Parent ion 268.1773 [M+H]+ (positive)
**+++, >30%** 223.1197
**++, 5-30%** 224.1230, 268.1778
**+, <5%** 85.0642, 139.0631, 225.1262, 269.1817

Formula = C12H21N5O2
Smiles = CN(C)CCN(CC1CCCO1)C(=O)c1c[nH]nn1
Instrument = Bruker timsTOF Pro 2
Collision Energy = 20 eV
Ccs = 160.6
